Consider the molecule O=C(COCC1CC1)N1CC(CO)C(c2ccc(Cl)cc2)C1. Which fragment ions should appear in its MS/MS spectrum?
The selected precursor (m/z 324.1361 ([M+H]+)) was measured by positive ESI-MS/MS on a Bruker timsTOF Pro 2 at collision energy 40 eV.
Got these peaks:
194.073 1000 [C11H13ClN+]
125.015 462 [C7H6Cl+]
142.078 373 [C11H10+]
177.046 345 [C11H10Cl+]
151.031 308 [C9H8Cl+]
212.084 305 [C11H15ClNO+]
165.047 262 [C10H10Cl+]
270.089 255 [C13H17ClNO3+]
224.084 186 [C12H15ClNO+]
141.070 162 [C11H9+]
